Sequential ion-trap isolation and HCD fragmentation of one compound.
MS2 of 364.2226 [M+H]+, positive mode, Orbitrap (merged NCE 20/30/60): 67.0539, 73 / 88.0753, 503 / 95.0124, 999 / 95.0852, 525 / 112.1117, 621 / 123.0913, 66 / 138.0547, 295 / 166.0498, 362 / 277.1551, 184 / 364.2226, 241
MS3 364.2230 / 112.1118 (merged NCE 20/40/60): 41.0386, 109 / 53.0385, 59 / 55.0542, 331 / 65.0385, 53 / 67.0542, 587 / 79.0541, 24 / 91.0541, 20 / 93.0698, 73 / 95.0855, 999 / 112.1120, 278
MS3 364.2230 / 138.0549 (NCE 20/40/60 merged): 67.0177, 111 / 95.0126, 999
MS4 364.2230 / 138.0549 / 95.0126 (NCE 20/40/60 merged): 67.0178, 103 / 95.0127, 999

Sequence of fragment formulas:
C19H30N3O4+, minus C12H16N2O4 gives C7H14N+
C19H30N3O4+, minus C12H22N2O2 gives C7H8NO2+, minus C2H5N gives C5H3O2+
FORMULA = C19H29N3O4
SMILES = CC(NC(=O)c1ccoc1)C(=O)NCC1(N2CCOCC2)CCCCC1
